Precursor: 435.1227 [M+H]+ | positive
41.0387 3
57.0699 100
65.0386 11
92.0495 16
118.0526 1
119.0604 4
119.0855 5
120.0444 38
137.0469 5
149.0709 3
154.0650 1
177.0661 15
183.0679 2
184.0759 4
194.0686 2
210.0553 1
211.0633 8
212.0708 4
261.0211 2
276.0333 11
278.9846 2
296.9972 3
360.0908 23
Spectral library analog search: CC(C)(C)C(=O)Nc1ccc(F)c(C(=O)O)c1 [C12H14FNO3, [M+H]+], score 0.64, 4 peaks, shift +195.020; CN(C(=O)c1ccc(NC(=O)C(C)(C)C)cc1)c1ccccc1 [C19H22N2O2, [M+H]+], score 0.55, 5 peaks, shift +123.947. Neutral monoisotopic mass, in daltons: 434.1148. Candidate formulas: C18H22ClF3N4OS (-0.2 ppm), C13H28ClN4O6PS (-0.3 ppm), C20H22N2O7S (+1.5 ppm), C20H26Cl2F2N2S (-1.7 ppm), C13H24F6N2O3S2 (+5.0 ppm); 135 CHNOPSFCl formulas within 5 ppm. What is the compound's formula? C20H22N2O7S. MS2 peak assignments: 360.0908 C18H18NO5S+; 276.0333 C13H10NO4S+; 177.0661 C9H9N2O2+; 120.0444 C7H6NO+; 119.0855 C9H11+; 92.0495 C6H6N+; 65.0386 C5H5+; 57.0699 C4H9+. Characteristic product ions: 57.0699 = butyl cation. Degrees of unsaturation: 11. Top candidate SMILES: O=C(NCC(=O)O)c1ccccc1NS(=O)(=O)c1ccc(OC(=O)C(C)(C)C)cc1. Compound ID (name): Sivelestat. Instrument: Orbitrap ID-X, MSn scans merged into one pseudo-MS2. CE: NCE 15/20/40/60 merged.
